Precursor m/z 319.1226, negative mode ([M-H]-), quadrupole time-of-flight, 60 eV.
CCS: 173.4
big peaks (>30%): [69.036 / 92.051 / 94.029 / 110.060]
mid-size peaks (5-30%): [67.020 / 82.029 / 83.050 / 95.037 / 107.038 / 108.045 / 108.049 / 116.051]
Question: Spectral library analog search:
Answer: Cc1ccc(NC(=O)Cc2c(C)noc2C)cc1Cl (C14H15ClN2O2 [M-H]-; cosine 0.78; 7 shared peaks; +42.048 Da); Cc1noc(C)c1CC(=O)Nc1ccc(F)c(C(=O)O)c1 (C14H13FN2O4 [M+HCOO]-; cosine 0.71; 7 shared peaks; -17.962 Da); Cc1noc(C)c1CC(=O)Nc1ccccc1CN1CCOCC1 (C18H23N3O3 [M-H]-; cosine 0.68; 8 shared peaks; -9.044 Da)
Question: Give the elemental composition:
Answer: C17H21ClN2O2
Question: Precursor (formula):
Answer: C17H20ClN2O2-
Question: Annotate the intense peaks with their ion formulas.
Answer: 110.060 C6H8NO-; 108.045 C6H6NO-; 94.029 C5H4NO-; 92.051 C6H6N-; 82.029 C4H4NO-
Question: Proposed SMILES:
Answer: CCc1ccc(Cl)c(CC)c1NC(=O)Cc1c(C)noc1C
